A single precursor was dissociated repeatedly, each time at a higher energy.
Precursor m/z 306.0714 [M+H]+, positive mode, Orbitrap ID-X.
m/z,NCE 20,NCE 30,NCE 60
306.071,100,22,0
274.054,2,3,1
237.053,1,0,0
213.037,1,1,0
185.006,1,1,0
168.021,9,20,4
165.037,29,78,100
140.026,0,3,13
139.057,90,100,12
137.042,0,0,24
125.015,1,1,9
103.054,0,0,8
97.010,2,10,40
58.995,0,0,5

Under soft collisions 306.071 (C16H17ClNOS+) leads; under hard collisions 165.037 (C9H9OS+) leads.
- Annotate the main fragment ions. 168.021 C8H7ClNO+; 165.037 C9H9OS+; 140.026 C7H7ClN+; 139.057 C8H11S+; 137.042 C8H9S+; 97.010 C5H5S+
- Give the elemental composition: C16H16ClNOS
- Any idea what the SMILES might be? Cc1ccc(Cl)cc1NC(=O)c1csc2c1CCCC2
